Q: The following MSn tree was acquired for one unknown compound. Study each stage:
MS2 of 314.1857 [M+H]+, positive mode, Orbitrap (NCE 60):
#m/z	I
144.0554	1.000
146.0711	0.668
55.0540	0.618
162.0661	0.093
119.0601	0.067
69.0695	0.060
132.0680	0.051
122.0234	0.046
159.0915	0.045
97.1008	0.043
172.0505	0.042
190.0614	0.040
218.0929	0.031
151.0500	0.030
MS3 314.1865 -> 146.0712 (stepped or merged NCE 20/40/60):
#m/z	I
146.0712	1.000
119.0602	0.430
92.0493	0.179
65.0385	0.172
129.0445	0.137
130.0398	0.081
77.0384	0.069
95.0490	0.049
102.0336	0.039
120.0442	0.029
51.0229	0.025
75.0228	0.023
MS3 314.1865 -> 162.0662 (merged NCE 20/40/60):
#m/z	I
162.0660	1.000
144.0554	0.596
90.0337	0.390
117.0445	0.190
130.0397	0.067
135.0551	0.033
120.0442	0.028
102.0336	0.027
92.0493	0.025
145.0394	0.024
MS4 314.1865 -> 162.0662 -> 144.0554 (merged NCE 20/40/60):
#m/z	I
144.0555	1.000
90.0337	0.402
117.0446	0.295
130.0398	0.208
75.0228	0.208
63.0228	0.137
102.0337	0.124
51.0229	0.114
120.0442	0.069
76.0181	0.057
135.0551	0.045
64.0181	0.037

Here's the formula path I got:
C18H24N3O2+ -(C10H16O2)-> C8H8N3+
C18H24N3O2+ -(C10H16O)-> C8H8N3O+ -(H2O)-> C8H6N3+
Formula: C18H23N3O2
Smiles: CCOC(=O)c1nc2ccccc2nc1NC1CCC(C)CC1
